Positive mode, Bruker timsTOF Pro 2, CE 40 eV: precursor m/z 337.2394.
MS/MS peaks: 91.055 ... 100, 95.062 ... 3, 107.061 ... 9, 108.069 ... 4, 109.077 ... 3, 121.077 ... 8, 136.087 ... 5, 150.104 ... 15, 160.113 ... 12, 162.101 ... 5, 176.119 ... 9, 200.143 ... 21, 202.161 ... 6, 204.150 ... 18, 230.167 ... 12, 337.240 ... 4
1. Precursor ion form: [M+H]+
2. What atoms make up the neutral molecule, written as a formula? C21H28N4
3. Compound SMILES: Nc1cc(CN2CCC3C(CCCN3Cc3ccccc3)C2)ccn1
